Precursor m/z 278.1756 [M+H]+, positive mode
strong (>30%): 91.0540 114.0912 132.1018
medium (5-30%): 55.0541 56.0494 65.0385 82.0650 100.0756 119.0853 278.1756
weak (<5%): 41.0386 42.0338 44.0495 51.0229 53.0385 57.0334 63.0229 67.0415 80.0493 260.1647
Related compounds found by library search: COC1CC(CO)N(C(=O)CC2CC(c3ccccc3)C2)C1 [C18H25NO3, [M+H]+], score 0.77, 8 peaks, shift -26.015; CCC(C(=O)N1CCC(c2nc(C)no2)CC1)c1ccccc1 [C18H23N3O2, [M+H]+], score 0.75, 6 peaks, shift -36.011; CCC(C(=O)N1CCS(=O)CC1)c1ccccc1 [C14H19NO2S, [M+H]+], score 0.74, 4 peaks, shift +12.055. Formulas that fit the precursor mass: C9H23N7OS (-0.6 ppm), C16H23NO3 (+1.9 ppm), C13H24FNO4 (-2.2 ppm); 5 CHNOPSFCl formulas within 5 ppm. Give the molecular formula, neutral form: C16H23NO3. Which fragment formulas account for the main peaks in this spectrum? 132.1018 C6H14NO2+; 114.0912 C6H12NO+; 91.0540 C7H7+; 65.0385 C5H5+; 55.0541 C4H7+. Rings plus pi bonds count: 6. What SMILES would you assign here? CCC(C(=O)N1CC(OC)CC1CO)c1ccccc1. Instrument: Orbitrap ID-X, MSn scans merged into one pseudo-MS2. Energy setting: stepped or merged NCE 20/30/40/60.
